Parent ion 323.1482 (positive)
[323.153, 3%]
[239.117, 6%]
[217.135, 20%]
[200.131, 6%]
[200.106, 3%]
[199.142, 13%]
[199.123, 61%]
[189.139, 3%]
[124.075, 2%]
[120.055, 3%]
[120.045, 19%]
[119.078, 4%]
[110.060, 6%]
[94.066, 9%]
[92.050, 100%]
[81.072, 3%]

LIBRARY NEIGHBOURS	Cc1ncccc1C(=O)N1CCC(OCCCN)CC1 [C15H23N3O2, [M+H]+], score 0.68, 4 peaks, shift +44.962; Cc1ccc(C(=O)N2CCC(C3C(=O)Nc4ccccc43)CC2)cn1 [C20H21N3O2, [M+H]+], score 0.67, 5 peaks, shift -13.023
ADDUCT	[M+Na]+
CANDIDATE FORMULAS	C16H20N4O2 (+1.2 ppm), C13H26F2O3S (+6.4 ppm), C9H25FN6S2 (+7.9 ppm), C9H25N4O5P (+9.1 ppm); 25 CHNOPSFCl formulas within 10 ppm
FORMULA	C16H20N4O2
FRAGMENTS	217.135 C13H17N2O+, 200.131 C13H16N2+, 200.106 C13H14NO+, 199.123 C13H15N2+, 120.045 C7H6NO+, 94.066 C6H8N+, 92.050 C6H6N+
RDBE	9
GROUPS	amide; pyridine
SMILES	Cc1cccc(C(=O)NC2(c3noc(C)n3)CCCCC2)n1
INSTRUMENT	Bruker timsTOF Pro 2
COLLISION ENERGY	40 eV
CCS	181.5
